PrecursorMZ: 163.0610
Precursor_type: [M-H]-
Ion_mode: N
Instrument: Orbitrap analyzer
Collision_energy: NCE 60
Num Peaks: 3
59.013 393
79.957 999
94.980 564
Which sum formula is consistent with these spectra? C6H12O5.
